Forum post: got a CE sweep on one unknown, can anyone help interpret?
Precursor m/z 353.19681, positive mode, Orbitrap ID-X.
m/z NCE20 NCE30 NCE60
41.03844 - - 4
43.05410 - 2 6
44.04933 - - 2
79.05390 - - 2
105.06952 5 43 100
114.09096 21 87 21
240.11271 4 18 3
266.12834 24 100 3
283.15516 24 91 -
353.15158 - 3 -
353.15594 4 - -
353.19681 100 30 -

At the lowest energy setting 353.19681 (C20H25N4O2+) is the base peak; at the highest, 105.06952 (C8H9+) is.
1. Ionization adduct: [M+H]+
2. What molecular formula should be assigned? C20H24N4O2
3. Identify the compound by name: 2-METHYL-N-(2-{1-[(3-METHYLPHENYL)METHYL]-2-OXO-1H,2H,3H-IMIDAZO[4,5-B]PYRIDIN-3-YL}ETHYL)PROPANAMIDE
4. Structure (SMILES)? C(C)(C)C(=O)NCCn1c(=O)n(Cc2cccc(C)c2)c2cccnc21
